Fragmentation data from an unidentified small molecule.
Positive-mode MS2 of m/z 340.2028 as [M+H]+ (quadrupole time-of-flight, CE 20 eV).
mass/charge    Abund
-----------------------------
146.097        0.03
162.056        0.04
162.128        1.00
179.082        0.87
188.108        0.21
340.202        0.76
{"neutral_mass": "339.1947", "formula": "C20H25N3O2", "smiles": "CCc1c(C(=O)N2c3ccccc3C(C)(C)C2C)[nH]c(C)c1C(N)=O"}
